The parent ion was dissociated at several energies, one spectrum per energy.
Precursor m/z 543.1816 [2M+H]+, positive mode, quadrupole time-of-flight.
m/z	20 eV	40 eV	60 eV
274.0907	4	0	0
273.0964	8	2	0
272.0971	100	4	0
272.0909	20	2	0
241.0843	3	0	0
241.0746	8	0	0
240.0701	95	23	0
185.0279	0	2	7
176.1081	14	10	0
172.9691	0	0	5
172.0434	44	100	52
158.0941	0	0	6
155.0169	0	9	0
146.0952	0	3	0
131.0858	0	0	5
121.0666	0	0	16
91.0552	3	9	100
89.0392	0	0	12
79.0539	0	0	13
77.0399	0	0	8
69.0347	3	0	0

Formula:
C12H17NO4S
Proposed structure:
COCc1cccc(S(=O)(=O)NC2CCOC2)c1
